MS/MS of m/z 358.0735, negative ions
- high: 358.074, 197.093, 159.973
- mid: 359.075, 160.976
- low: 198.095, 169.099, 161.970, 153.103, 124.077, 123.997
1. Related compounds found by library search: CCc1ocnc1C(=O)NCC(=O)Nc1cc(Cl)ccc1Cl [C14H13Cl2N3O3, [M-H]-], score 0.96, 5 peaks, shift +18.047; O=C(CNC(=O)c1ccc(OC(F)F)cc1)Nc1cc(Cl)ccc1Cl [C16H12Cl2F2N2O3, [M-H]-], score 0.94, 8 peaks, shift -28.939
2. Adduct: [M-H]-
3. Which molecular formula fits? C15H19Cl2N3O3
4. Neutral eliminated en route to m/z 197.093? C6H5Cl2N
5. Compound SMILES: CC(C(=O)Nc1cc(Cl)ccc1Cl)N1CCCC(O)(C(N)=O)C1
6. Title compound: 1-{1-[(2,5-dichlorophenyl)carbamoyl]ethyl}-3-hydroxypiperidine-3-carboxamide
7. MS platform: Bruker timsTOF Pro 2
8. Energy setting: 20/40/60 eV combined
9. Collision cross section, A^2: 179.5
